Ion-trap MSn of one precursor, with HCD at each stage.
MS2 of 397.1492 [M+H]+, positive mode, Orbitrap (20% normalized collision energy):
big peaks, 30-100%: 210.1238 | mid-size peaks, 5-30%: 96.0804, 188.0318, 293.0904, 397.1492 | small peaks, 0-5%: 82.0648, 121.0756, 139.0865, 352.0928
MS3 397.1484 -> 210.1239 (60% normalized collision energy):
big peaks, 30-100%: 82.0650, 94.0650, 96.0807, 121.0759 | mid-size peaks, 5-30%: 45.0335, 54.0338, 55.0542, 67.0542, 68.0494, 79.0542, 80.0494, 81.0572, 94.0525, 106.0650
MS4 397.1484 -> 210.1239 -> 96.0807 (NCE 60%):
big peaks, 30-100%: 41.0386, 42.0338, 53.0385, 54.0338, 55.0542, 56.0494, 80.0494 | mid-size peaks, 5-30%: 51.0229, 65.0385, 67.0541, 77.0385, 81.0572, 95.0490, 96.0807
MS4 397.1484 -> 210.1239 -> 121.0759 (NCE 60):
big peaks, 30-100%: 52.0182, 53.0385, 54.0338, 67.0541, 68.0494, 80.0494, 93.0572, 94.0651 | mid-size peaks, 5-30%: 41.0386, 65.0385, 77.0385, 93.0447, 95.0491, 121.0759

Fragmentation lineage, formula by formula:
C18H20F3N4O3+ -(C8H4F3NO)-> C10H16N3O2+ -(C4H6N2O2)-> C6H10N+
C18H20F3N4O3+ -(C8H4F3NO)-> C10H16N3O2+ -(C3H7NO2)-> C7H9N2+
Write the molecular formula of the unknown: C18H19F3N4O3. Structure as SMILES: COCc1nnc(C23CCC2CCN3C(=O)Cc2cc(C(F)(F)F)ccn2)o1.
